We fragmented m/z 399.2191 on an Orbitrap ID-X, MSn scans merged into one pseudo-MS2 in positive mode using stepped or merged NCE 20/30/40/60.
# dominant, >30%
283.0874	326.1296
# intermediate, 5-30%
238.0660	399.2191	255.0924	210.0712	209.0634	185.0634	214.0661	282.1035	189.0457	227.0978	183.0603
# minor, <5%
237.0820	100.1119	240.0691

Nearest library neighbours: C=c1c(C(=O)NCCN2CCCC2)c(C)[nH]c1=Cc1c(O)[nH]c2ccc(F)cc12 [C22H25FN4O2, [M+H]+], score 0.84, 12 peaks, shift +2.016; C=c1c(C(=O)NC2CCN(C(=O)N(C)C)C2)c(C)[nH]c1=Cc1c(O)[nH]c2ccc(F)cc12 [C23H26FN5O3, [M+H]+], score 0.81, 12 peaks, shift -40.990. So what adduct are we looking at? [M+H]+. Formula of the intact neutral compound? C22H27FN4O2. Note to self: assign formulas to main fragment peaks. 326.1296 C18H17FN3O2+, 283.0874 C16H12FN2O2+, 255.0924 C15H12FN2O+, 238.0660 C15H9FNO+, 210.0712 C14H9FN+. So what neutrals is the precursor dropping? C4H11N (diethylamine) to 326.1296. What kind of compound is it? Indoles and derivatives / Indolines. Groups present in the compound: amide; lactam; tertiary amine; benzene ring; aryl fluoride. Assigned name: Sunitinib. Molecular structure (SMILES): CCN(CC)CCNC(=O)c1c(C)[nH]c(C=C2C(=O)Nc3ccc(F)cc32)c1C.
